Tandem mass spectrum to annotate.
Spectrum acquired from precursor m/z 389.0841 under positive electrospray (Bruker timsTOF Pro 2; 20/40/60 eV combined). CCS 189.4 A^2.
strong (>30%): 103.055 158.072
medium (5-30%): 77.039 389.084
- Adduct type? [M+H]+
- Predicted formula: C18H17ClN4O2S
- Functional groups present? sulfone, tertiary amine, benzene ring, aryl chloride
- Compound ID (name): 5-chloro-3-{methyl[(2-phenyl-2H-1,2,3-triazol-4-yl)methyl]amino}-2,3-dihydro-1lambda6-benzothiophene-1,1-dione
- Proposed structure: CN(Cc1cnn(-c2ccccc2)n1)C1CS(=O)(=O)c2ccc(Cl)cc21
